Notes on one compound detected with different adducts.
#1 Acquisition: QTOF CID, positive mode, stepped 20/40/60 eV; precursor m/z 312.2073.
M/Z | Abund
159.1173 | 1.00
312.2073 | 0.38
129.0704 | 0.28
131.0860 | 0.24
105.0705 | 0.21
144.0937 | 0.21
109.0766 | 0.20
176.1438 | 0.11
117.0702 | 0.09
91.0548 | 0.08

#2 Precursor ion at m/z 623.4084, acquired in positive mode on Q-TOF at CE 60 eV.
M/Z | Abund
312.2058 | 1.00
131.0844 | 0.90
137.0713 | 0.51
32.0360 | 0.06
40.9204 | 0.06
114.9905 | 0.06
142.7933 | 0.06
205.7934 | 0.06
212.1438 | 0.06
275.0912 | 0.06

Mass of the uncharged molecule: 311.2000 from 312.2073 as [M+H]+, 311.2006 from 623.4084 as [2M+H]+.
- What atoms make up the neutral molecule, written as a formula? C19H25N3O
- Which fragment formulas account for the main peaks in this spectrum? from the [2M+H]+ precursor, 312.2058 C19H26N3O+; 212.1438 C15H18N+; 137.0713 C7H9N2O+; 131.0844 C10H11+
- Elucidated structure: Cc1ccc2c(c1)CN(C(=O)C(C)c1cnn(C)c1)C(C)(C)C2
- What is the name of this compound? 2-(1-methyl-1H-pyrazol-4-yl)-1-(3,3,7-trimethyl-1,2,3,4-tetrahydroisoquinolin-2-yl)propan-1-one
